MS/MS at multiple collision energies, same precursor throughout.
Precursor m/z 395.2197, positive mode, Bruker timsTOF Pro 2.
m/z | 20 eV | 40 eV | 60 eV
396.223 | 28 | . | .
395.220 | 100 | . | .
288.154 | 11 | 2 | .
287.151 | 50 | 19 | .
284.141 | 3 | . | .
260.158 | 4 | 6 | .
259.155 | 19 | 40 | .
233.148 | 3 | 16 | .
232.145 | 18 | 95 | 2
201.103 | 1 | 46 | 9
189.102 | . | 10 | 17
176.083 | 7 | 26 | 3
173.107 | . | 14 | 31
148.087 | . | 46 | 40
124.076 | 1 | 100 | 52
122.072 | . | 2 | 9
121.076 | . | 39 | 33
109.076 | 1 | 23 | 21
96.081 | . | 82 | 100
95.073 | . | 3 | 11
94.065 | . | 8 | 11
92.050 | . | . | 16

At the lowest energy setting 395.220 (C21H27N6O2+) is the base peak; at the highest, 96.081 (C6H10N+) is.
- Fragmented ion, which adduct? [M+H]+
- Assigned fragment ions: 287.151 C15H19N4O2+, 259.155 C14H19N4O+, 232.145 C13H18N3O+, 201.103 C12H13N2O+, 189.102 C11H13N2O+, 176.083 C9H10N3O+, 173.107 C11H13N2+, 148.087 C8H10N3+
- Which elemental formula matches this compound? C21H26N6O2
- Top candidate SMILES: Cc1ccc(NC(=O)C2CCN(Cc3cc(-c4cnn(C)c4C)no3)CC2)nc1
